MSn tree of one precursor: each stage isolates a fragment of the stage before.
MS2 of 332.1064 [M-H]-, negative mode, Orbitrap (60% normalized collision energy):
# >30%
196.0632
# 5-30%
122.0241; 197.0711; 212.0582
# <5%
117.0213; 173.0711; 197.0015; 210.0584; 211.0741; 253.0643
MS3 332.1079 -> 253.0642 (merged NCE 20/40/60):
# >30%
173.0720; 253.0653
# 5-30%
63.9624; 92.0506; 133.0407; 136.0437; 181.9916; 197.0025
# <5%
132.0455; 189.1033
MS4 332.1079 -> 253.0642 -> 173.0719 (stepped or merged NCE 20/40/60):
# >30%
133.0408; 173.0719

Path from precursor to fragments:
C16H18N3O3S- -(C5H5N)-> C11H13N2O3S-
FORMULA: C16H19N3O3S
SMILES: CC(C)(C)NS(=O)(=O)c1ccc(NC(=O)c2ccncc2)cc1
